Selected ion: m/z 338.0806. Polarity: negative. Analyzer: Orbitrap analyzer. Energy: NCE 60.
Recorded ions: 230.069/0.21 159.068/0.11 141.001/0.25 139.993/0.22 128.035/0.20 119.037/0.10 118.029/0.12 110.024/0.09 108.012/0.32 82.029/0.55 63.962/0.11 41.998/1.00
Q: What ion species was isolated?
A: [M-H]-
Q: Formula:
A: C14H17N3O5S
Q: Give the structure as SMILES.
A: CN(C)S(=O)(=O)c1ccc(C(=O)NC2CCC(=O)NC2=O)cc1
